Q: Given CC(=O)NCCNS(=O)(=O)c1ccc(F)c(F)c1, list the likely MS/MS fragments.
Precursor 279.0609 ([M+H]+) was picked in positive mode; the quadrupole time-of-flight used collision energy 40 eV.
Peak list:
Big peaks (30-100%): 113.021 / 141.027 / 176.982. Mid-size peaks (5-30%): 86.061 / 160.988 / 220.025. Small peaks (0-5%): 129.015.
CCS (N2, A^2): 158.8
